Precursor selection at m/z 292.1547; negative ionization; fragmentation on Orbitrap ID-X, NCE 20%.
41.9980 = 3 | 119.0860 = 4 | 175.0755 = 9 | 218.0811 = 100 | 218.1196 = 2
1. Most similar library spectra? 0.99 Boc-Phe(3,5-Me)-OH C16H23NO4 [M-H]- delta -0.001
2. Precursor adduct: [M-H]-
3. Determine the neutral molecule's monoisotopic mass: 293.1627
4. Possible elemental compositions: C11H24ClN5O2 (+0.4 ppm), C16H23NO4 (-2.5 ppm), C9H23N7O2S (-4.8 ppm); 7 CHNOPSFCl formulas within 5 ppm
5. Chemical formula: C16H23NO4
6. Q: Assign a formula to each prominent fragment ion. 218.0811 C12H12NO3-; 175.0755 C11H11O2-; 119.0860 C9H11-
7. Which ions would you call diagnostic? 41.9980 = cyanate
8. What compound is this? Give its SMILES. CC(C)(C)OC(=O)NC(Cc1c(C)cccc1C)C(=O)O
